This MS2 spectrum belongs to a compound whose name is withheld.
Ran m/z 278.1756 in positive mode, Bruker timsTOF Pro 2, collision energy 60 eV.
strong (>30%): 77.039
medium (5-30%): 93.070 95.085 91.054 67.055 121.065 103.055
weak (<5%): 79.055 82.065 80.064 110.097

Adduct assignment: [M+H]+. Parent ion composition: C16H24NO3+. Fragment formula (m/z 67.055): C5H7+. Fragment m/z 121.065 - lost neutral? C8H15NO2. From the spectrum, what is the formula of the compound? C16H23NO3. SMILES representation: CC(Oc1ccccc1)C(=O)NCC1CCCCC1O.
